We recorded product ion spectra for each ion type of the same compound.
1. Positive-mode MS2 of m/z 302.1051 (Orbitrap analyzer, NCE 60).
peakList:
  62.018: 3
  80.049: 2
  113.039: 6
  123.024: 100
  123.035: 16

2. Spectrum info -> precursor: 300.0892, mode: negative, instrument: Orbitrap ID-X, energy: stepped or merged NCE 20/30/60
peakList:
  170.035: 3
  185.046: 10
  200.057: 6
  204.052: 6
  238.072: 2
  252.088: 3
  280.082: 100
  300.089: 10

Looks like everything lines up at 301.0978 from 302.1051 as [M+H]+, 301.0965 from 300.0892 as [M-H]- neutral.
Q: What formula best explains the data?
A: C14H12FN5O2
Q: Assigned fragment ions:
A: from the [M+H]+ precursor, 123.024 C7H4FO+
Q: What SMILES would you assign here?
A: Cc1nc2nc(NC(=O)c3ccccc3F)[nH]n2c(=O)c1C
Q: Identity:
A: 2-fluoro-N-(7-hydroxy-5,6-dimethyl[1,2,4]triazolo[1,5-a]pyrimidin-2-yl)benzamide
